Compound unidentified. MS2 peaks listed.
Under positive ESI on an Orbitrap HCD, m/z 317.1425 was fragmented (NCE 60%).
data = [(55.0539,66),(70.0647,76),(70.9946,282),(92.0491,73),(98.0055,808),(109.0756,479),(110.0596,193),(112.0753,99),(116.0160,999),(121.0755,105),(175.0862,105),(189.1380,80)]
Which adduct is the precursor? [M+H]+. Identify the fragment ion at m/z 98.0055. C4H4NS+. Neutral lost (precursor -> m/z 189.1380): C4H4N2OS. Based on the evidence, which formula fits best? C16H20N4OS. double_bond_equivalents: 9. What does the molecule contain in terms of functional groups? amide, tertiary amine, pyridine, piperidine, thiazole. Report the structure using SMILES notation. Cc1cccc(NC(=O)C2CCCN(Cc3cscn3)C2)n1.
